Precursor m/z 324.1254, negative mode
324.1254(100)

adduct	[M-H]-
neutral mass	325.1327
candidate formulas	C20H15N5 (-0.2 ppm), C13H25Cl2N3O2 (+0.9 ppm), C19H19NO4 (+3.9 ppm); 20 CHNOPSFCl formulas within 5 ppm
formula	C20H15N5
rdbe	16
instrument	Orbitrap ID-X
collision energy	NCE 20%
